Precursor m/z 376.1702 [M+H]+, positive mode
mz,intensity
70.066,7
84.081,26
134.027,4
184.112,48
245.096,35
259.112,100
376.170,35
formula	C19H25N3O3S
name	2-{3-[2-(1H-indol-2-yl)piperidin-1-yl]-3-oxopropyl}-1lambda6,2-thiazolidine-1,1-dione
smiles	O=C(CCN1CCCS1(=O)=O)N1CCCCC1c1cc2ccccc2[nH]1
instrument	Bruker timsTOF Pro 2
collision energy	20 eV
ccs	180.9
